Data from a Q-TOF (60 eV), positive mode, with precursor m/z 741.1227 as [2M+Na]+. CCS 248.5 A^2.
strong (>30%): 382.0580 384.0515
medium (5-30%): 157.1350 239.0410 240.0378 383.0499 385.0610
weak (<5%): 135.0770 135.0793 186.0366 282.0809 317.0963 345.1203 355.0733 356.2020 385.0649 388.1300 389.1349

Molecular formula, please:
C17H14ClN3O4
State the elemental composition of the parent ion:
C34H28Cl2N6NaO8+
Which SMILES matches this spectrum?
O=C(CCn1[nH]c(=O)c2ccccc2c1=O)Nc1cccc(Cl)c1O
